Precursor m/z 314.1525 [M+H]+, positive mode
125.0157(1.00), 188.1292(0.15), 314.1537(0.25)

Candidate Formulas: C8H24N7O2PS (+0.8 ppm), C12H25F2N3S2 (-1.8 ppm), C16H24ClNO3 (+2.4 ppm), C14H23N3O3S (-2.5 ppm); 16 CHNOPSFCl formulas within 5 ppm
Formula: C16H24ClNO3
Precursor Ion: C16H25ClNO3+
Fragments: 188.1292 C9H18NO3+, 125.0157 C7H6Cl+
Diagnostic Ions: 125.0157 = chlorobenzyl
Smiles: C(OCc1ccc(Cl)cc1)C(O)CN1CC(C)OC(C)C1
Instrument: Orbitrap ID-X
Collision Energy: 30% (normalized)
